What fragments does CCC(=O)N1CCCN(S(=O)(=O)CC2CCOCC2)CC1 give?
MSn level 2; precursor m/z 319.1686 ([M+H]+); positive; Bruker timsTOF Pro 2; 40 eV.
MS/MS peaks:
# high (> 30 %)
81.070, 99.081, 263.143
# mid (5–30 %)
79.055, 99.092, 101.108, 113.108, 163.043
